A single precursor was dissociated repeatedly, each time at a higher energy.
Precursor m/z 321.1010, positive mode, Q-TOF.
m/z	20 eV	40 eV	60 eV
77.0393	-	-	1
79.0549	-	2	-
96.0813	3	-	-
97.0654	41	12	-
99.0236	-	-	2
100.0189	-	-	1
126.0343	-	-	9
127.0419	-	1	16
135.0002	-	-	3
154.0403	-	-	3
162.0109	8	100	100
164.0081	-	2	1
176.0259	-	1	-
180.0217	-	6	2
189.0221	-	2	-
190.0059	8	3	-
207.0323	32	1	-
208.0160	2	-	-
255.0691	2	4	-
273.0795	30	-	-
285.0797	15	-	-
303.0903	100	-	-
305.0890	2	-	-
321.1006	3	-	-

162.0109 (C9H5ClN+) becomes the base peak at high energy, while 303.0903 (C16H16ClN2O2+) holds that role at low energy.
ADDUCT: [M+H]+
FRAGMENTS: 303.0903 C16H16ClN2O2+; 285.0797 C16H14ClN2O+; 273.0795 C15H14ClN2O+; 207.0323 C10H8ClN2O+; 162.0109 C9H5ClN+; 127.0419 C9H5N+; 97.0654 C6H9O+
FORMULA: C16H17ClN2O3
SMILES: O=C(NCC1(O)CCOCC1)c1ccc2ccc(Cl)cc2n1
